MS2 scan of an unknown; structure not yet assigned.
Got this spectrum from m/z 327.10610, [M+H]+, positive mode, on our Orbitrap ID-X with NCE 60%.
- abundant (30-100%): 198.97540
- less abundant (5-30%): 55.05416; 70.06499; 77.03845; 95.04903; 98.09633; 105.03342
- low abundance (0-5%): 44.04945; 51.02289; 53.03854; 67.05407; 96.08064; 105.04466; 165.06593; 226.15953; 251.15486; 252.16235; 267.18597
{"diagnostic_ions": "77.03845 = phenyl", "formula": "C15H23BrN2O", "rdbe": "5", "name": "N-(3-bromo-4-methoxybenzyl)-N,1-dimethyl-4-piperidinamine", "smiles": "COc1ccc(CN(C)C2CCN(C)CC2)cc1Br"}
